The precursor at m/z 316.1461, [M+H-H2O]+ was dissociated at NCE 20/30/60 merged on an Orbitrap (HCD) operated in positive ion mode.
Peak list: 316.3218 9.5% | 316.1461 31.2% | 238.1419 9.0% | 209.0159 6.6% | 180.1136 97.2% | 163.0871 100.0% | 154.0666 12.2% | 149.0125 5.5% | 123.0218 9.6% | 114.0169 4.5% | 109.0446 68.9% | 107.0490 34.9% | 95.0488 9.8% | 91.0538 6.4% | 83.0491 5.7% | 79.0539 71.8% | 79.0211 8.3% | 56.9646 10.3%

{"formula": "C17H20FN3O3", "groups": "amide, alcohol, benzene ring, aryl fluoride", "smiles": "Cc1noc(C2CC(O)C(CNC(=O)Cc3ccc(F)cc3)C2)n1"}
